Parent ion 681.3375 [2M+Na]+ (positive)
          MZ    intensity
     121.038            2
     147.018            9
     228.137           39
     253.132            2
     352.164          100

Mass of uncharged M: 329.1739. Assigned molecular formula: C18H23N3O3. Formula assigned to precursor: C36H46N6NaO6+. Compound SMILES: COc1ccc(C2CCCCCN2C(=O)Nc2cc(C)on2)cc1. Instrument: Bruker timsTOF Pro 2. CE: 60 eV. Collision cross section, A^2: 273.6.
